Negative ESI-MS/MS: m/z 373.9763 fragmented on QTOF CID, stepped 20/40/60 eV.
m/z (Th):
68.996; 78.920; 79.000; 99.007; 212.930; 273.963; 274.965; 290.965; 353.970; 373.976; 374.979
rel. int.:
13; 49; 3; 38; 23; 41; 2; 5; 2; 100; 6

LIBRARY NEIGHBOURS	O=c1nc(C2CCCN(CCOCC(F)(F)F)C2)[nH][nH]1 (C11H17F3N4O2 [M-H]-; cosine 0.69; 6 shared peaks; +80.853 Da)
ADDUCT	[M-H]-
NEUTRAL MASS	374.9830
FORMULA	C13H9BrF3N3O2
RDBE	9
GROUPS	amide, pyridine, trifluoromethyl, aryl bromide
SMILES	O=C(Nc1cc(Br)cnc1OCC(F)(F)F)c1ccncc1
